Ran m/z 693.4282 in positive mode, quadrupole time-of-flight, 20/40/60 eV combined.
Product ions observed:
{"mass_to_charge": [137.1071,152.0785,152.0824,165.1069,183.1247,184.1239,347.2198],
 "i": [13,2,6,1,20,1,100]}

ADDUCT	[2M+H]+
FORMULA	C17H26N6O2
SMILES	CCn1nc(C)c(CC(=O)N(C)CC2OCCC2c2ncn[nH]2)c1C
